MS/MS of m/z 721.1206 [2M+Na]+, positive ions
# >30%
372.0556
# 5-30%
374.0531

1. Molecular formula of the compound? C13H19NO6S2
2. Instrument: Bruker timsTOF Pro 2
3. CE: 20/40/60 eV combined
4. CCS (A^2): 245.6
